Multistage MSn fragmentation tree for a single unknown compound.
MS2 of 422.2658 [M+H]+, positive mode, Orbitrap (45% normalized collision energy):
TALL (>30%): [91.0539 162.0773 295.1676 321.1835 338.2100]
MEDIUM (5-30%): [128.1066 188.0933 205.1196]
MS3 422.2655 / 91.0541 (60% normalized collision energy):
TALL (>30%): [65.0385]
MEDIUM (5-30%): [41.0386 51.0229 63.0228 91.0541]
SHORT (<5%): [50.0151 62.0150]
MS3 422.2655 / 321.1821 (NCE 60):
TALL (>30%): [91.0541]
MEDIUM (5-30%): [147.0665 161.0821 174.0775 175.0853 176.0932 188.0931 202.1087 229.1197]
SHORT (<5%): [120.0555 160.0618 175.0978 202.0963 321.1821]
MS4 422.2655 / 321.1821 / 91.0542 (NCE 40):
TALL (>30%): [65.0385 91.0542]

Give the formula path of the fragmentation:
C23H32N7O+, minus C16H25N7O gives C7H7+
C23H32N7O+, minus C5H11NO gives C18H21N6+, minus C11H14N6 gives C7H7+
{"formula": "C23H31N7O", "smiles": "CC(C)CC(=O)NCCn1ncc2c(N3CCN(Cc4ccccc4)CC3)ncnc21"}
